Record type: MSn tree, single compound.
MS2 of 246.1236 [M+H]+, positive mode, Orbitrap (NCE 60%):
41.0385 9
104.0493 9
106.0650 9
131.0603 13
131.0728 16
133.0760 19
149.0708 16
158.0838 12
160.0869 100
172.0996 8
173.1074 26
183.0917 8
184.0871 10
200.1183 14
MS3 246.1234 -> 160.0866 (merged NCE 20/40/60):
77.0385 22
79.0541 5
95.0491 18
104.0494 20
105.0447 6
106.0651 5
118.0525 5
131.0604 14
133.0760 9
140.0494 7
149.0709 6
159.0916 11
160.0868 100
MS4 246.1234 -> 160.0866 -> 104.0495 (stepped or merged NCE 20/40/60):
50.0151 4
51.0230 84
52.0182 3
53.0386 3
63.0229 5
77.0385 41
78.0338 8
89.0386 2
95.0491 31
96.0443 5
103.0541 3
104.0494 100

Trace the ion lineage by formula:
C13H16N3O2+ -(C4H6O2)-> C9H10N3+ -(C2H4N2)-> C7H6N+
From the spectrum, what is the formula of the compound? C13H15N3O2
Structural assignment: Cc1cc(C)c2c(C3CC3)nn(CC(=O)O)c2n1
